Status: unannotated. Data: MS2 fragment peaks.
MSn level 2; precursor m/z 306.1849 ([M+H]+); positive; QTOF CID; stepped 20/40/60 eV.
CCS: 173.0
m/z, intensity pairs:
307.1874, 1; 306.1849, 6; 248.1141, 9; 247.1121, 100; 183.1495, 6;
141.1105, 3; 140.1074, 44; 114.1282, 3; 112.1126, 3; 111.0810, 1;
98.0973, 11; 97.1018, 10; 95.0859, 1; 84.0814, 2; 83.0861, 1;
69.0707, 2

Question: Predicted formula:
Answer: C13H27N3O3S
Question: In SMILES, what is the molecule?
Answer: CC(C)NS(=O)(=O)CCNC(=O)N1CCC(C)C(C)C1
